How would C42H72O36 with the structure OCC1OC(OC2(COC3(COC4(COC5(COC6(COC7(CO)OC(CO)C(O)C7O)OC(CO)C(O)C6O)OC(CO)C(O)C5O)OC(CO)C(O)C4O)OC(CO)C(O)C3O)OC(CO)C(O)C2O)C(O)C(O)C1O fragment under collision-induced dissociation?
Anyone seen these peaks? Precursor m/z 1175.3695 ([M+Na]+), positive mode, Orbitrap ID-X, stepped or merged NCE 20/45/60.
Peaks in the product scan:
185.042:26 347.096:100 509.154:17
